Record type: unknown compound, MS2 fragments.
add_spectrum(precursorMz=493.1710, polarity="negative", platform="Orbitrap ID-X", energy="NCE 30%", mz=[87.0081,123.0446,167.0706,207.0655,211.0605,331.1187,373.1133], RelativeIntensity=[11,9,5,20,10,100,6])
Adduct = [M-H]-
Formula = C24H30O11
Smiles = CC1C(=O)CC2C(C(=O)OCCc3ccc(O)cc3)=COC(OC3OC(CO)C(O)C(O)C3O)C12
Name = Syringopicroside
Reported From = Syringa reticulata
